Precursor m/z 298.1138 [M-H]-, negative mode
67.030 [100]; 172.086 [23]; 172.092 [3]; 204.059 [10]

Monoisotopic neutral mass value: 299.1205
Best-fit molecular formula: C15H17N5S
MS2 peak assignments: 204.059 C10H10N3S-; 172.086 C10H10N3-; 67.030 C3H3N2-
Which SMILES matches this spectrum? c1cc(CC)ccc1-c1nnc(SCCn2ccnc2)[nH]1
MS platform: Bruker timsTOF Pro 2
Energy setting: 60 eV
CCS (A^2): 178.1
